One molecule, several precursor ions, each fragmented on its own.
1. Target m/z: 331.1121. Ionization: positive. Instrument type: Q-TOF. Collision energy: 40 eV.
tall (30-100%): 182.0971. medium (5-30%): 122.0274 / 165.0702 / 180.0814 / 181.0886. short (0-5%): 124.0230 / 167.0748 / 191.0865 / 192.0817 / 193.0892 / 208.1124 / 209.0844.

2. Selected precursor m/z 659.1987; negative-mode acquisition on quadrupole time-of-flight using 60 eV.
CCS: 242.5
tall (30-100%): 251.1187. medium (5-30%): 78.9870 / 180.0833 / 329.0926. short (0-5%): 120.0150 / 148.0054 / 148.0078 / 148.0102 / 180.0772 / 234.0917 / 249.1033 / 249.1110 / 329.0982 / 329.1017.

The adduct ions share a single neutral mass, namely 330.1048 from 331.1121 as [M+H]+; 330.1030 from 659.1987 as [2M-H]-.
Formula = C17H18N2O3S
Fragments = from the [2M-H]- precursor, 251.1187 C16H15N2O-; 180.0833 C13H10N-; 148.0078 C4H6NO3S-; 78.9870 CH3O2S-
Name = N-(9H-fluoren-2-yl)-2-methanesulfonamidopropanamide
Smiles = CC(NS(C)(=O)=O)C(=O)Nc1ccc2c(c1)Cc1ccccc1-2
